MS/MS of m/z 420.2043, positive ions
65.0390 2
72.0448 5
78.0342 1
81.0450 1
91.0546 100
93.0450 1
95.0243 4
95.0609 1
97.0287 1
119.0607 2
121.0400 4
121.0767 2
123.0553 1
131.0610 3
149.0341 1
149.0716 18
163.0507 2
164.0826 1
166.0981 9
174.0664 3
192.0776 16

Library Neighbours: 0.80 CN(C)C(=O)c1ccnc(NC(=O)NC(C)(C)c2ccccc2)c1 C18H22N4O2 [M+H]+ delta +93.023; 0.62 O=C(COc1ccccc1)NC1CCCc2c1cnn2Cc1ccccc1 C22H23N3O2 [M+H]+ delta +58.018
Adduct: [M+H]+
Candidate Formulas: C15H29F4N5O2S (-1.9 ppm), C23H25N5O3 (+3.1 ppm), C14H35FN5O2PS2 (+3.9 ppm), C19H29F3N3O2P (+5.0 ppm), C23H30FNO3S (+9.5 ppm); 109 CHNOPSFCl formulas within 10 ppm
Formula: C23H25N5O3
Smiles: CN(C)C(=O)c1ccnc(NC(=O)C2CCOC2c2ccnn2Cc2ccccc2)c1
Instrument: Bruker timsTOF Pro 2
Collision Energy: 60 eV
Ccs: 194.8
